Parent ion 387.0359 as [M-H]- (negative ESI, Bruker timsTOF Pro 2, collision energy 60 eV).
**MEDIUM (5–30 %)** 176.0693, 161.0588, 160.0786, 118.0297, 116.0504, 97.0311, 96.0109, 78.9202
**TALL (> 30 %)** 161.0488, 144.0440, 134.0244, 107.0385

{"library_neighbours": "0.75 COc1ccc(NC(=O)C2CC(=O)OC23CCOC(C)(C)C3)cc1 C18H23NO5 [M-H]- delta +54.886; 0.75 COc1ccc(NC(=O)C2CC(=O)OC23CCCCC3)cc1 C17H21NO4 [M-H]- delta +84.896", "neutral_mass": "388.0423", "formula": "C18H17BrN2O3", "groups": "amide, lactam, methoxy, benzene ring, aryl bromide", "smiles": "COc1ccccc1NC(=O)C1CC(=O)N(c2ccccc2Br)C1"}
